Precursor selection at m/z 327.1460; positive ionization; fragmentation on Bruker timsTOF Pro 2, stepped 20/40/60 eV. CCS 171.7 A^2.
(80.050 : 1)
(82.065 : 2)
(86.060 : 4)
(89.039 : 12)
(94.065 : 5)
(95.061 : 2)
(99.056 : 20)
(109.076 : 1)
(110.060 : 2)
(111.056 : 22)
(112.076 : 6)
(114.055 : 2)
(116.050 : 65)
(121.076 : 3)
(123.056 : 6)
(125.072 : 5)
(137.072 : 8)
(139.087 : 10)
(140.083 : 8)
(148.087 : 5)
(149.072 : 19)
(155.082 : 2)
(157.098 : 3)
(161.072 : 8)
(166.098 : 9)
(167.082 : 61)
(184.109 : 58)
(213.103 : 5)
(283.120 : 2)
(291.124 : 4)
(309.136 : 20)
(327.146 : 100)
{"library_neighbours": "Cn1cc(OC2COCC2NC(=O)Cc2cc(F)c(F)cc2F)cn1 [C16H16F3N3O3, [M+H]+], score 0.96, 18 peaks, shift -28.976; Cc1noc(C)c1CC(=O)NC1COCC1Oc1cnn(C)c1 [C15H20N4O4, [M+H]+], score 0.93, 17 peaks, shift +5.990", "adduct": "[M+H]+", "formula": "C17H18N4O3", "smiles": "Cn1cc(OC2COCC2NC(=O)Cc2ccc(C#N)cc2)cn1"}
